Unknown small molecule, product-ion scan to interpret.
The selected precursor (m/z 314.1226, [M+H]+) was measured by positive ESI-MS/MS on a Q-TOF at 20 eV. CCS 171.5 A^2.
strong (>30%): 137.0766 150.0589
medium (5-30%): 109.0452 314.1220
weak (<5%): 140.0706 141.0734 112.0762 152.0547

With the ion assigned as [M+H]+, the free molecule has mass 314.1226 - 1.0073 = 313.1153.
A 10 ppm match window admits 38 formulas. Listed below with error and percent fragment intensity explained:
C15H20FNO3S +1.7 ppm, 100%
C11H19F3N3O2P -4.4 ppm, 100%
C9H21FN5O2PS +5.0 ppm, 100%
C8H17F2N7O2S +6.6 ppm, 100%
C10H18F3N5OS -9.9 ppm, 100%
No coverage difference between C15H20FNO3S and C11H19F3N3O2P was observed; formula = C15H20FNO3S (+1.7 ppm, RDBE 6).
Here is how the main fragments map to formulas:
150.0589 C5H12NO2S+, loss of C10H9FO
137.0766 C9H10F+, loss of C6H11NO3S
109.0452 C7H6F+, loss of C8H15NO3S; fluorobenzyl
Observed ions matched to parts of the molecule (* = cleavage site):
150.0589 *NC1CCS(=O)(=O)CC1
137.0766 *C(CC)c1ccc(F)cc1
109.0452 *C(*)c1ccc(F)cc1
In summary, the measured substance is CCC(C(=O)NC1CCS(=O)(=O)CC1)c1ccc(F)cc1, of composition C15H20FNO3S.
